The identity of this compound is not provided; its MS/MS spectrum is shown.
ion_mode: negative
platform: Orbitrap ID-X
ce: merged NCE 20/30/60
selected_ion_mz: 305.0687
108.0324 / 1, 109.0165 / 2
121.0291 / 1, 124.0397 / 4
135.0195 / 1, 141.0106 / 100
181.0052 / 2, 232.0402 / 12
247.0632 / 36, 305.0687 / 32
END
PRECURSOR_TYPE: [M-H]-. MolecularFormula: C15H15ClN2O3. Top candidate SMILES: COc1ccc(NC(=O)COc2ccc(Cl)cc2C)cn1.
